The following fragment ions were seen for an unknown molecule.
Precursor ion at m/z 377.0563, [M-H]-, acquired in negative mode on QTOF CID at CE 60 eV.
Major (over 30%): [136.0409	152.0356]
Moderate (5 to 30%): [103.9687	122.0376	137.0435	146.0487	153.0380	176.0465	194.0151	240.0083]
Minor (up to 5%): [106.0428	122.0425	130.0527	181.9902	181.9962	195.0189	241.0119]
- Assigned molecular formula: C15H14N4O6S
- Structure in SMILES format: c1c([N+](=O)[O-])ccc(S(=O)(=O)Nc2nnc(-c3cc(C)oc3C)o2)c1C
- Annotated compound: N-[5-(2,5-dimethylfuran-3-yl)-1,3,4-oxadiazol-2-yl]-2-methyl-4-nitrobenzene-1-sulfonamide
